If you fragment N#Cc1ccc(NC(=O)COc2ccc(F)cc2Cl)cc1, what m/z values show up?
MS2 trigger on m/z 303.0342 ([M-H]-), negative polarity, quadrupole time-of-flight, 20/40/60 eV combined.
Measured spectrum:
**Large** 144.9862 [C6H3ClFO-]
**Medium** 109.0100 [C6H2FO-],117.0464 [C7H5N2-],118.0303 [C7H4NO-],245.0291,303.0361 [C15H9ClFN2O2-]
**Small** 89.0040,189.0446,209.0525
Ion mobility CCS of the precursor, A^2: 168.7
